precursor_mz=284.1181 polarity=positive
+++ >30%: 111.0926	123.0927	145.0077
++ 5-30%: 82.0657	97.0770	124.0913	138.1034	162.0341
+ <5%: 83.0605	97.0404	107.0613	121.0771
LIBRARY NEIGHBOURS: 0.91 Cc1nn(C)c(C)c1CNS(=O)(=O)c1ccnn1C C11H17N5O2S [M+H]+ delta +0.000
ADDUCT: [M+H]+
CANDIDATE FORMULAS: C11H14F5N3 (+0.1 ppm), C19H13N3 (-0.4 ppm), C9H11F2N9 (+1.0 ppm), C11H17N5O2S (+1.9 ppm), C18H18ClN (-6.9 ppm); 20 CHNOPSFCl formulas within 10 ppm
FORMULA: C11H17N5O2S
FRAGMENTS: 162.0341 C4H8N3O2S+, 145.0077 C4H5N2O2S+, 138.1034 C7H12N3+, 123.0927 C7H11N2+, 111.0926 C6H11N2+, 107.0613 C6H7N2+, 97.0770 C5H9N2+, 83.0605 C4H7N2+
SMILES: Cc1nn(C)c(C)c1CNS(=O)(=O)c1cnn(C)c1
NAME: 1-methyl-N-[(1,3,5-trimethyl-1H-pyrazol-4-yl)methyl]-1H-pyrazole-4-sulfonamide
INSTRUMENT: Bruker timsTOF Pro 2
COLLISION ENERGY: 40 eV
CCS: 163.2
